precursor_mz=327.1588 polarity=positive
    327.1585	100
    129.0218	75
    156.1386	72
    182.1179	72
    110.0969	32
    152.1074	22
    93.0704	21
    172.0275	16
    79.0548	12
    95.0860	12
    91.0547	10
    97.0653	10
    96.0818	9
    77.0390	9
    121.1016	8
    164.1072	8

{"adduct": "[M+H]+", "candidate_formulas": "C15H23ClN4O2 (+1.7 ppm), C12H24ClFN4O3 (-1.8 ppm), C13H22N6O2S (-3.0 ppm), C14H27ClO6 (+5.8 ppm), C14H24F2O6 (-7.9 ppm); 44 CHNOPSFCl formulas within 10 ppm", "formula": "C15H23ClN4O2", "fragments": "182.1179 C10H16NO2+; 172.0275 C6H7ClN3O+; 156.1386 C9H18NO+; 152.1074 C9H14NO+; 129.0218 C5H6ClN2+; 110.0969 C7H12N+; 93.0704 C7H9+; 79.0548 C6H7+", "rdbe": "6", "smiles": "Cn1cc(Cl)c(CNC(=O)N2CCCC3(CCOCC3)C2)n1", "instrument": "Bruker timsTOF Pro 2", "collision_energy": "20/40/60 eV combined", "ccs": "178.0"}
